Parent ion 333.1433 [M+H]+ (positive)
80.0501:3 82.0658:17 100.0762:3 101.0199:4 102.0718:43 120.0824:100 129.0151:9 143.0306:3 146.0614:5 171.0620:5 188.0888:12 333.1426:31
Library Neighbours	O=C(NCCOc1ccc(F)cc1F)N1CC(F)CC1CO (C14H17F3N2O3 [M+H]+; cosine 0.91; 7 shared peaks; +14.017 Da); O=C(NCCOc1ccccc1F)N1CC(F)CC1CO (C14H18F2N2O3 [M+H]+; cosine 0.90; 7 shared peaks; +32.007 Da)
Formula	C15H19F3N2O3
Fragments	171.0620 C9H9F2O+, 146.0614 C6H9FNO2+, 129.0151 C6H3F2O+, 120.0824 C5H11FNO+, 102.0718 C5H9FN+, 101.0199 C5H3F2+, 82.0658 C5H8N+
Rdbe	6
Groups	alcohol; urea; benzene ring; pyrrolidine; aryl fluoride
Smiles	C(=O)(NC(C)COc1ccc(F)cc1F)N1CC(F)CC1CO
Name	N-[1-(2,4-difluorophenoxy)propan-2-yl]-4-fluoro-2-(hydroxymethyl)pyrrolidine-1-carboxamide
Instrument	Bruker timsTOF Pro 2
Collision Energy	20/40/60 eV combined
